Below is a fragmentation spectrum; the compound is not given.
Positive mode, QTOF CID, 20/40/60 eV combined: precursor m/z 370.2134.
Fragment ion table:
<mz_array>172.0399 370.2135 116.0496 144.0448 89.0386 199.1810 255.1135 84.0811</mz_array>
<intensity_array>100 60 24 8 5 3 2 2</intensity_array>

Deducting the [M+H]+ adduct from the precursor gives 370.2134 - 1.0073 = 369.2061 Da.
Tolerance 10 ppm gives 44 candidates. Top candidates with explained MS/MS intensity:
C14H27N9OS +0.5 ppm, 29%
C12H29FN7O3P +2.1 ppm, 75%
C21H27N3O3 +2.4 ppm, 100%
C16H28ClN7O +4.7 ppm, 95%
C14H24FN9O2 +6.6 ppm, 30%
Most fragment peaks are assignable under C21H27N3O3, so it is kept (+2.4 ppm, RDBE 10).
Fragments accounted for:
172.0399 C10H6NO2+, loss of C11H22N2O
144.0448 C9H6NO+, loss of C12H22N2O2
116.0496 C8H6N+, loss of C13H22N2O3
Explained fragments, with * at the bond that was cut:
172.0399 *C(=O)c1cccc2ccc(O)nc12
144.0448 *c1cccc2ccc(O)nc12
We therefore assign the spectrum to N1(C2CCN(C(=O)c3cccc4ccc(O)nc34)CC2)CC(C)OC(C)C1, a compound of formula C21H27N3O3.
